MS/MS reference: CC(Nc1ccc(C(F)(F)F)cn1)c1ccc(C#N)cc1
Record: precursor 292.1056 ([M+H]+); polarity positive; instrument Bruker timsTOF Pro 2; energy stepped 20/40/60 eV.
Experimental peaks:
m/z (Th)	RelativeIntensity
77.039	10
103.055	39
126.016	8
130.066	91
143.042	5
146.022	25
163.049	100
292.107	37
